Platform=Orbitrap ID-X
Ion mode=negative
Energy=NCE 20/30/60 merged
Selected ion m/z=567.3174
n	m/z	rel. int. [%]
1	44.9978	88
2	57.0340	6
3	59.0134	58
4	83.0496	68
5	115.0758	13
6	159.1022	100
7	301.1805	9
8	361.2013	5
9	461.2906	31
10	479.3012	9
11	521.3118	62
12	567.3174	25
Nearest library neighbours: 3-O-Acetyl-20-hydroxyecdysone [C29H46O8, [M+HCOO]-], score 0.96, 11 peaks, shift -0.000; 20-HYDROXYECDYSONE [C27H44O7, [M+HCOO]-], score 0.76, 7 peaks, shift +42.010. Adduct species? [M+HCOO]-. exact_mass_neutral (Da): 522.3193. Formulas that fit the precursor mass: C29H46O8 (-0.1 ppm), C27H51FO4S2 (-4.0 ppm), C23H42N10O2S (-4.0 ppm); 70 CHNOPSFCl formulas within 5 ppm. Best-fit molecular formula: C29H46O8. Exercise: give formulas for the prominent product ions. 159.1022 C8H15O3-, 83.0496 C5H7O-, 44.9978 CHO2-. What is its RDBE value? 7. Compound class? Steroids and steroid derivatives. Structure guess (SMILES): CC(O)(C(O)CCC(C)(C)O)C1CCC2(O)C3=CC(=O)C4CC(O)C(OC(C)=O)CC4(C)C3CCC12C. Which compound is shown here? 2-O-Acetyl-20-hydroxyecdysone.
